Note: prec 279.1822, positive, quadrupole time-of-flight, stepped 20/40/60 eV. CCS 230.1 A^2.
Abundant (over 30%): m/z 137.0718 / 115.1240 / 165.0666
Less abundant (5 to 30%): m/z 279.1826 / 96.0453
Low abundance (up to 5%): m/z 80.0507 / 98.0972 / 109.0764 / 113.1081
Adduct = [M+H]+
Formula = C14H22N4O2
Smiles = C(C(=O)N1CCN(C)CC1C)c1c(C)nc(C)[nH]c1=O
